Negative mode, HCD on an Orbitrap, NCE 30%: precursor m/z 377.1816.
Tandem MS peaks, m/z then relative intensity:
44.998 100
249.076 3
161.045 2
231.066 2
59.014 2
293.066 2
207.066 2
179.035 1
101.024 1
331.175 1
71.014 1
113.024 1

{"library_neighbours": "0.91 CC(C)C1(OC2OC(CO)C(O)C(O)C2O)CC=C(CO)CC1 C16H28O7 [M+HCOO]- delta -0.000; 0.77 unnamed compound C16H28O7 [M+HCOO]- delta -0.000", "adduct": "[M+HCOO]-", "formula": "C16H28O7", "fragments": "44.998 CHO2-", "name": "(1R,4S,6R)-1,3,3-Trimethyl-2-oxabicyclo[2.2.2]oct-6-yl beta-D-glucopyranoside", "smiles": "CC1(C)OC2(C)CCC1CC2OC1OC(CO)C(O)C(O)C1O", "reported_from": "Atractylodes lancea, Atractylodes japonica, Salvia officinalis, among others"}
